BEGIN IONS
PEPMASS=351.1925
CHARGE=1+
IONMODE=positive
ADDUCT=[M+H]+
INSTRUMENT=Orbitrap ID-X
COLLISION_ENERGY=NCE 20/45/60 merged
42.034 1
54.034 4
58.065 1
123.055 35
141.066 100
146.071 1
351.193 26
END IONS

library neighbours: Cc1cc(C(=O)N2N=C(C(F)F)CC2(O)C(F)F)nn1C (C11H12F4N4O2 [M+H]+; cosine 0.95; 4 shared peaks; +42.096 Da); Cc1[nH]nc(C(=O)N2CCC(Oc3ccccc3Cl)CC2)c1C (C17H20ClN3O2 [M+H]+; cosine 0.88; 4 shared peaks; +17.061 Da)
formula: C19H22N6O
fragments: 123.055 C6H7N2O+, 54.034 C3H4N+
smiles: Cc1cc(C(=O)N2CCC(c3nc(-c4ccccc4)n[nH]3)CC2)nn1C
